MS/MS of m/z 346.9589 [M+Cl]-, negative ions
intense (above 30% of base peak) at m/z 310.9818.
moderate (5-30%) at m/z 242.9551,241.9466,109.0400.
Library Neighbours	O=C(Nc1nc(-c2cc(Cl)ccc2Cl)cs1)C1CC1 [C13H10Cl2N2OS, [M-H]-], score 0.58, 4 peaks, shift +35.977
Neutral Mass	311.9891
Formula	C13H10Cl2N2OS
Fragments	310.9818 C13H9Cl2N2OS-; 242.9551 C9H5Cl2N2S-
Rdbe	9
Smiles	c1cc(Cl)c(Cl)cc1-c1csc(NC(=O)C2CC2)n1
Instrument	Orbitrap ID-X
Collision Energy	stepped or merged NCE 20/30/60
